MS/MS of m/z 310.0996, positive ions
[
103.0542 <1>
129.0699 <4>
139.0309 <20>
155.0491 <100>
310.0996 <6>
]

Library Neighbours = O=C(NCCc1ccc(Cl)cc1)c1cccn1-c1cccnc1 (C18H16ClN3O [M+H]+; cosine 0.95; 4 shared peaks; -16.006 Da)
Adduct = [M+H]+
Candidate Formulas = C19H16ClNO (+0.9 ppm), C16H17ClFNO2 (-2.8 ppm), C10H20N3O4PS (+3.6 ppm), C9H13F6N3O2 (+3.6 ppm), C8H19Cl2F2N5O (-3.7 ppm); 23 CHNOPSFCl formulas within 5 ppm
Formula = C19H16ClNO
Smiles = O=C(NCCc1cccc(Cl)c1)c1cccc2ccccc12
Name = N-[2-(3-chlorophenyl)ethyl]-1-naphthamide
Instrument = Orbitrap ID-X
Collision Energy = NCE 30%
